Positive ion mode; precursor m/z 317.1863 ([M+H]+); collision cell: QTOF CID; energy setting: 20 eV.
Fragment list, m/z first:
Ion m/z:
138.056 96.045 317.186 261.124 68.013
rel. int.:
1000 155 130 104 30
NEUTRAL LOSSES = C4H8 (butene) to 261.124
FORMULA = C18H24N2O3
SMILES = c1cc(C(C)(C)C)cc(NC(=O)c2c(CC)noc2C)c1OC
NAME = N-(5-tert-butyl-2-methoxyphenyl)-3-ethyl-5-methyl-1,2-oxazole-4-carboxamide
